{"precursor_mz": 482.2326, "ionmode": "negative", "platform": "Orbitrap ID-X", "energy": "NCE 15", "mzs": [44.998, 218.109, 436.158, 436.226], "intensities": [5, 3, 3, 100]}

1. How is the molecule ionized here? [M+HCOO]-
2. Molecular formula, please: C23H28FN7O
3. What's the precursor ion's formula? C24H29FN7O3-
4. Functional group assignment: tertiary amine, urea, benzene ring, piperazine, aryl fluoride
5. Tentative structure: CC(C)(C)c1ccc(NC(=O)N2CCN(Cc3nnnn3-c3ccc(F)cc3)CC2)cc1
